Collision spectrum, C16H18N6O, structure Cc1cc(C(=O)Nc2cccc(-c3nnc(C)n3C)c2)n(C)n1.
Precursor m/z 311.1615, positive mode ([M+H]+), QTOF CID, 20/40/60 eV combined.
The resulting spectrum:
strong (>30%): 215.093 [C11H11N4O+] 311.163 [C16H19N6O+]
medium (5-30%): 97.077 [C5H9N2+] 123.056 [C6H7N2O+] 159.055
weak (<5%): 160.088 [C9H10N3+]
